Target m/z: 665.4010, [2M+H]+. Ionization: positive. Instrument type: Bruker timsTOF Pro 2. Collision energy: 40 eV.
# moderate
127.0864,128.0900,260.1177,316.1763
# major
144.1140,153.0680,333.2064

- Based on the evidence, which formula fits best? C16H24N6O2
- Sum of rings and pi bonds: 8
- Which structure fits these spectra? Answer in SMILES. CC(C)(C)n1cc(C#N)cc1NC(=O)NC1CCN(C(N)=O)CC1
